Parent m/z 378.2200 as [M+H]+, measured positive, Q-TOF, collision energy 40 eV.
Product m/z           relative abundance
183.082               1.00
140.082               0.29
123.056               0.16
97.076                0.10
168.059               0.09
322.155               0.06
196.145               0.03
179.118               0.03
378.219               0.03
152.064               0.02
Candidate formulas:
C15H32ClN7S (-0.3 ppm), C20H28FN3O3 (+3.3 ppm), C28H27N (-4.3 ppm), C15H28F5N3O2 (+6.8 ppm), C20H31ClF3N (+8.0 ppm); 43 CHNOPSFCl formulas within 10 ppm
Write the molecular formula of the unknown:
C20H28FN3O3
Note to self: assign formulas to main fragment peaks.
196.145 C10H18N3O+, 183.082 C10H12FO2+, 97.076 C5H9N2+
Tentative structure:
CCc1c(C(=O)NC(C)c2cc(OC)c(OC)cc2F)cnn1CC(C)C
Identify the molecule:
5-ethyl-N-[1-(2-fluoro-4,5-dimethoxyphenyl)ethyl]-1-(2-methylpropyl)-1H-pyrazole-4-carboxamide
